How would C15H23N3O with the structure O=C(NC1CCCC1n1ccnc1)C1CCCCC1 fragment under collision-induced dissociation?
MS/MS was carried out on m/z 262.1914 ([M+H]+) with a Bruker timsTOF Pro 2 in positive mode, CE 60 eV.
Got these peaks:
* 65.0391 -> 0.022 = C5H5+
* 67.0546 -> 0.214 = C5H7+
* 69.0450 -> 0.395 = C3H5N2+
* 83.0855 -> 0.164 = C6H11+
* 84.0810 -> 1.000 = C5H10N+
CCS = 164.3
